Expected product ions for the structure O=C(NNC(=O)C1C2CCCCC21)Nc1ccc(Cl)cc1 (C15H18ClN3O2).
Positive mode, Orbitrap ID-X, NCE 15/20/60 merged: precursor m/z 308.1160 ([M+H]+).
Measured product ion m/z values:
(53.0383, 6)[C4H5+] (55.0176, 32) (55.0539, 5)[C4H7+] (67.0538, 24)[C5H7+] (79.0538, 17)[C6H7+] (81.0331, 13)[C5H5O+] (81.0695, 15)[C6H9+] (95.0851, 35)[C7H11+] (123.0800, 90)[C8H11O+] (128.0258, 6)[C6H7ClN+] (155.1174, 100)[C8H15N2O+] (181.0968, 14)[C9H13N2O2+]
